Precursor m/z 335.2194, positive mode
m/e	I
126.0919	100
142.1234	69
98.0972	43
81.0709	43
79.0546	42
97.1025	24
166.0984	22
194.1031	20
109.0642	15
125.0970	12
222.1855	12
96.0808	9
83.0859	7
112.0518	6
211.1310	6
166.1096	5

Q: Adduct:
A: [M+H]+
Q: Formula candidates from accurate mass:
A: C16H26N6O2 (+1.2 ppm), C11H27ClN10 (+3.8 ppm), C18H32F2OS (-6.2 ppm), C13H30N6O2S (-8.9 ppm), C16H31FN2O2S (+9.3 ppm); 21 CHNOPSFCl formulas within 10 ppm
Q: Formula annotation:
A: C16H26N6O2
Q: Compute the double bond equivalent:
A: 7
Q: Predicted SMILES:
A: O=C(CC1CCCCC1)NC1CCC(C(=O)Nc2nnn[nH]2)CC1
Q: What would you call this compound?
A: 4-(2-cyclohexylacetamido)-N-(1H-1,2,3,4-tetrazol-5-yl)cyclohexane-1-carboxamide
Q: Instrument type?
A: Bruker timsTOF Pro 2
Q: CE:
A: 40 eV
Q: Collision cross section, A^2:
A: 192.3
